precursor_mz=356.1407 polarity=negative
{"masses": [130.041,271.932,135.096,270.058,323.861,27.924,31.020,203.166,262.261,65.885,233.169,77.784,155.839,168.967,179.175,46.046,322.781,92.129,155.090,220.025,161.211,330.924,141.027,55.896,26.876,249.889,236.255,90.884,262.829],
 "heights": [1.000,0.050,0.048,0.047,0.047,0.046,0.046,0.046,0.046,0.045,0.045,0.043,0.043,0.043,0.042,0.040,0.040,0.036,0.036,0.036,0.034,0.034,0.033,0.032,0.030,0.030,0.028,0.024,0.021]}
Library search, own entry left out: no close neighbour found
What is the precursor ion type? [M-H]-
Formula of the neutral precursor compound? C17H20ClN7
Substructures: nitrile, pyridine, pyrrolidine, pyrimidine, aryl chloride
Elucidated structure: N1(c2cc(NC)ncn2)CCCC1CNc1nc(C)c(C#N)cc1Cl
Instrument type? Bruker timsTOF Pro 2
Which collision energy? stepped 20/40/60 eV
Collision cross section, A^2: 196.1
